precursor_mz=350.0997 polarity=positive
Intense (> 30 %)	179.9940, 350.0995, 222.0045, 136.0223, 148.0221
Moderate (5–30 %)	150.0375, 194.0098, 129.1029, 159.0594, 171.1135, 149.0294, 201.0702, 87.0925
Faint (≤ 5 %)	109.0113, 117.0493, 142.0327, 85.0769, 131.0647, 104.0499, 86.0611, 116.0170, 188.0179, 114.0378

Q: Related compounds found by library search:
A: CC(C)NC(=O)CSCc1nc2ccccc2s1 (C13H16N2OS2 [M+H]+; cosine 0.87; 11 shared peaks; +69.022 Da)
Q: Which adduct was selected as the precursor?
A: [M+H]+
Q: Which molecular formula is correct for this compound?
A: C16H19N3O2S2
Q: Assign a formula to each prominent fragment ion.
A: 222.0045 C10H8NOS2+, 194.0098 C9H8NS2+, 179.9940 C8H6NS2+, 159.0594 C6H11N2OS+, 150.0375 C8H8NS+, 148.0221 C8H6NS+, 136.0223 C7H6NS+, 129.1029 C6H13N2O+
Q: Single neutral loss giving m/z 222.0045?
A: C6H12N2O
Q: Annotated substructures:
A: amide; thioether; benzene ring; piperazine; thiazole
Q: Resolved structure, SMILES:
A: CC(=O)N1CCN(C(=O)CSCc2nc3ccccc3s2)CC1
Q: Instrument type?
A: Bruker timsTOF Pro 2
Q: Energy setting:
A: stepped 20/40/60 eV
Q: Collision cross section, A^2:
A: 175.1
